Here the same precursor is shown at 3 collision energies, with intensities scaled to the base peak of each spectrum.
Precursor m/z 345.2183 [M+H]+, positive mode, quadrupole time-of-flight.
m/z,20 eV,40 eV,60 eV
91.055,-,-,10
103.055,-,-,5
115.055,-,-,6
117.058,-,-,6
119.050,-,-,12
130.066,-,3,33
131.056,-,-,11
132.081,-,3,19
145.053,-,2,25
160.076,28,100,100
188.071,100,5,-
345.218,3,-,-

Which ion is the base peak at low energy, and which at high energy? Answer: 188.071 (C11H10NO2+) and 160.076 (C10H10NO+), respectively.
fragments: 188.071 C11H10NO2+; 160.076 C10H10NO+; 145.053 C9H7NO+; 132.081 C9H10N+; 130.066 C9H8N+; 119.050 C8H7O+; 91.055 C7H7+
formula: C20H28N2O3
smiles: CC(C)C1OCCCC1CNC(=O)CN1CCc2ccccc2C1=O
